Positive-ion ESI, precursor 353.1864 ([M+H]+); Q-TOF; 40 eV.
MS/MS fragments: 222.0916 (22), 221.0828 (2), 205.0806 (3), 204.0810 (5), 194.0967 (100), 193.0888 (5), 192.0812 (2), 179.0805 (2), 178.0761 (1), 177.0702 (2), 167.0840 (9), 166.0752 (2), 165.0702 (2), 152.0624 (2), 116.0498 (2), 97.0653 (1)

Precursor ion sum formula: C21H25N2O3+. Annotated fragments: 222.0916 C15H12NO+; 204.0810 C15H10N+; 194.0967 C14H12N+; 193.0888 C14H11N+; 167.0840 C13H11+. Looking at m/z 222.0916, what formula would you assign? C15H12NO+. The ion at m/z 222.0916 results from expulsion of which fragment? C6H13NO2. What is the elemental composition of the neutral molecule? C21H24N2O3. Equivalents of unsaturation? 11. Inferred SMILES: c1ccc(C#N)c(COc2cccc(CNCC3(O)CCOCC3)c2)c1.
